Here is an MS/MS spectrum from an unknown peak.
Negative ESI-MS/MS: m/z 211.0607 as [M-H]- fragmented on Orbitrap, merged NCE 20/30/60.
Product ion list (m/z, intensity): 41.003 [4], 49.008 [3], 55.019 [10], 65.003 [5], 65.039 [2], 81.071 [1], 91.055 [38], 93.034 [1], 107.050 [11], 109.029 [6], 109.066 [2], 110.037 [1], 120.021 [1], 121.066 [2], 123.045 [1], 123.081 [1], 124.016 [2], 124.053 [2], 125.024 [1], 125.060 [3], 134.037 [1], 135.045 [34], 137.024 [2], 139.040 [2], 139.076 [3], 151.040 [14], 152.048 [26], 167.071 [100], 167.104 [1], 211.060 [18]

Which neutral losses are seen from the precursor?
CO2 (carbon dioxide) to 167.071, C2H4O2 (acetic acid) to 151.040
Formula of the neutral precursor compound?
C10H12O5
Top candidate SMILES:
c1c(OC)cc(=O)oc1C(C)CC(=O)O
What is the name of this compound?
3-(4-methoxy-6-oxopyran-2-yl)butanoic acid
